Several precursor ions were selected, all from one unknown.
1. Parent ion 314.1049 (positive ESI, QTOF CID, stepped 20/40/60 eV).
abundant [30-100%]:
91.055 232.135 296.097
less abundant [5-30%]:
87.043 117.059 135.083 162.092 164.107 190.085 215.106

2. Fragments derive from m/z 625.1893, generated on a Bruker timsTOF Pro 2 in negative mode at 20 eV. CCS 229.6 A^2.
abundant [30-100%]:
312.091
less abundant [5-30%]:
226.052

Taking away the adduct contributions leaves 313.0976 from 314.1049 as [M+H]+, 313.0983 from 625.1893 as [2M-H]-.
Q: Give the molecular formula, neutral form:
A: C14H19NO5S
Q: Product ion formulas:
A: from the [2M-H]- precursor, 312.091 C14H18NO5S-
Q: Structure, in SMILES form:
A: COc1ccc2c(c1)CN(S(=O)(=O)CCCC(=O)O)CC2
